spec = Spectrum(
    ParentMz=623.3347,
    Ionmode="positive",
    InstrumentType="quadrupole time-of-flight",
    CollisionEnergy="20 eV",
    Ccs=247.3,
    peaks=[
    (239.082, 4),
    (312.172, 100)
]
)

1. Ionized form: [2M+H]+
2. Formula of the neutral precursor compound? C18H21N3O2
3. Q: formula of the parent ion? C36H43N6O4+
4. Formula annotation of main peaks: 312.172 C18H22N3O2+; 239.082 C14H11N2O2+
5. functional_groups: amide; benzene ring; pyridine
6. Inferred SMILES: Cc1ccc(NC(=O)c2cccnc2)cc1C(=O)N(C)C(C)C
